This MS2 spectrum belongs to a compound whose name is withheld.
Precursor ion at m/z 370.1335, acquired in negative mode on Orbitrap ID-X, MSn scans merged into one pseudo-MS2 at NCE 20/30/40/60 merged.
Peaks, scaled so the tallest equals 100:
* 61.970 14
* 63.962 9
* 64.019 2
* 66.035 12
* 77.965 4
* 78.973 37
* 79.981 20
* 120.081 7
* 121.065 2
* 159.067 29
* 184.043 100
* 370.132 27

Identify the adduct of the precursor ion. [M-H]-. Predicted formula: C18H21N5O2S. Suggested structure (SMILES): C(CNc1ccc(-n2cccc2)nn1)NS(=O)(=O)c1cc(C)ccc1C.
